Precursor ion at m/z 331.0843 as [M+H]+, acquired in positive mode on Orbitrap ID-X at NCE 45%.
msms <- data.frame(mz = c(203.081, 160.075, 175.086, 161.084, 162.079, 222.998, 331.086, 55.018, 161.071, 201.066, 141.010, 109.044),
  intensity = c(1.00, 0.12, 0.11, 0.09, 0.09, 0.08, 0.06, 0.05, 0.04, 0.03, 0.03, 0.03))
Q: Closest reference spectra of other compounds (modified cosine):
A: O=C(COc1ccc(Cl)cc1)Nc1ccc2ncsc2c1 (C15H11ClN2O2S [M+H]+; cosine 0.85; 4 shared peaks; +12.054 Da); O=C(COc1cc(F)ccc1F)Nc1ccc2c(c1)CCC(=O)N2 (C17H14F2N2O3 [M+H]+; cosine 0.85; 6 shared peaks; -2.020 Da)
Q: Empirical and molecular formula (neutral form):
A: C17H15ClN2O3
Q: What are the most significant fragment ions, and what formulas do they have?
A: 203.081 C11H11N2O2+; 175.086 C10H11N2O+; 160.075 C10H10NO+
Q: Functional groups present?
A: amide, lactam, benzene ring, aryl chloride
Q: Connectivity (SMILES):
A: O=C(COc1ccc(Cl)cc1)Nc1ccc2c(c1)CCC(=O)N2
